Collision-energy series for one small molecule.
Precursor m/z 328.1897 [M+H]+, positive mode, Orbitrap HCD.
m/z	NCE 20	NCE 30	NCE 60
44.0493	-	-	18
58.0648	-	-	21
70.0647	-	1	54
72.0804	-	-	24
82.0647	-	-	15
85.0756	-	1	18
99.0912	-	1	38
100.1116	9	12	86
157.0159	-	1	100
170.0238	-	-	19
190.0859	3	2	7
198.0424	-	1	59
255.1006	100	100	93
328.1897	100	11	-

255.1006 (C11H16ClN4O+) rules the low-energy spectrum, and 157.0159 (C6H6ClN2O+) rules the high-energy one.
1. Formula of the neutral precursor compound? C15H26ClN5O
2. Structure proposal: CCN(CC)CCn1ncc(N2CCN(C)CC2)c(Cl)c1=O
